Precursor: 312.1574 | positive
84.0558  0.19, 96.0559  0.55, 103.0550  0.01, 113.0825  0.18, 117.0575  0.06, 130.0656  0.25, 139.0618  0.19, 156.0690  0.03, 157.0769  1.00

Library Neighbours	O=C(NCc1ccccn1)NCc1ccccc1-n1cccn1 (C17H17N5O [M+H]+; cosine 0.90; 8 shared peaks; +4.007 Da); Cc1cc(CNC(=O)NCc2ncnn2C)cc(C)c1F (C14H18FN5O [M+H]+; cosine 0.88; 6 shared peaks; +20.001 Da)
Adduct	[M+H]+
Neutral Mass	311.1495
Formula	C15H17N7O
Fragments	157.0769 C10H9N2+; 139.0618 C5H7N4O+; 96.0559 C4H6N3+
Groups	urea; benzene ring; pyrazole
Smiles	Cn1ncnc1CNC(=O)NCc1ccccc1-n1cccn1
Instrument	Bruker timsTOF Pro 2
Collision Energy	40 eV
Ccs	167.5
